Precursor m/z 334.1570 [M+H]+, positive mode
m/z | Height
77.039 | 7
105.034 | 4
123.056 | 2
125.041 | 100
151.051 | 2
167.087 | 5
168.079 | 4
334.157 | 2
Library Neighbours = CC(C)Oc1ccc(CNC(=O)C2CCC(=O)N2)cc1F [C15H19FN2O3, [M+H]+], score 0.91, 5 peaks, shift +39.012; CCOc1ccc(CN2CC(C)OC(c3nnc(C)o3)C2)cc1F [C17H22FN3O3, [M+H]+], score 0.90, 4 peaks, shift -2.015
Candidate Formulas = C9H22ClF2N7O2 (+1.7 ppm), C17H20FN3O3 (+2.6 ppm), C9H25ClFN7OS (-5.0 ppm), C10H17F2N9O2 (+7.2 ppm); 49 CHNOPSFCl formulas within 10 ppm
Formula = C17H20FN3O3
Groups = amide, benzene ring, aryl fluoride
Name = N-{[3-fluoro-4-(propan-2-yloxy)phenyl]methyl}-5,6-dimethyl-3-oxo-3,4-dihydropyrazine-2-carboxamide
Smiles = Cc1nc(C(=O)NCc2ccc(OC(C)C)c(F)c2)c(=O)[nH]c1C
Instrument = Bruker timsTOF Pro 2
Collision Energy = 20/40/60 eV combined
Ccs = 188.2
